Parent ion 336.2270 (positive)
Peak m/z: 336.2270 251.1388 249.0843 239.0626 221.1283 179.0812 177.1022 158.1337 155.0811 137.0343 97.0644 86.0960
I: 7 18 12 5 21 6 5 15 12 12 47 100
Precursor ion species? [M+H]+
Molecular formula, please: C18H29N3O3
Peak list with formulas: 251.1388 C13H19N2O3+; 221.1283 C12H17N2O2+; 137.0343 C6H5N2O2+; 97.0644 C6H9O+; 86.0960 C5H12N+
Which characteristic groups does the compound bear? amide, tertiary amine, piperidine
Structure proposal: CC(C)c1cc(C(=O)NCC2(N3CCCCC3)CCOCC2)no1
Instrument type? Orbitrap ID-X
Which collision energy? NCE 30%
